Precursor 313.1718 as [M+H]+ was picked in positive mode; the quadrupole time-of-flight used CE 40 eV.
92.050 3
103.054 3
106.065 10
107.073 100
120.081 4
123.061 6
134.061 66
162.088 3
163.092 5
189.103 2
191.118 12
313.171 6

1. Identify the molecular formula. C19H21FN2O
2. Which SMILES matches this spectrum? c1(C)ccc(CC(=O)N(C2CC2)C(C)c2ccccc2F)cn1
3. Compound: N-cyclopropyl-N-[1-(2-fluorophenyl)ethyl]-2-(6-methylpyridin-3-yl)acetamide
